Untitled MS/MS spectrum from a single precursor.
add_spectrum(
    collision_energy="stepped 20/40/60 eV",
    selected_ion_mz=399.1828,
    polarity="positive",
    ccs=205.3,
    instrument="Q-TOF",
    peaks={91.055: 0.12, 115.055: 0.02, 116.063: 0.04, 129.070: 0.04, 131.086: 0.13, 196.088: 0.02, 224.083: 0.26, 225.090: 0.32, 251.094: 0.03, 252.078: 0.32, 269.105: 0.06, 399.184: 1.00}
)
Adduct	[M+H]+
Neutral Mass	398.1743
Precursor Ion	C24H23N4O2+
Fragments	252.078 C14H10N3O2+, 224.083 C13H10N3O+, 131.086 C10H11+
Diagnostic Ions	91.055 = benzyl/tropylium
Formula	C24H22N4O2
Rdbe	16
Groups	amide, benzene ring, pyridine, imidazole
Smiles	C(=O)(NCC1CC1c1ccccc1)c1cccc(-c2cnc3[nH]c(=O)n(C)c3c2)c1
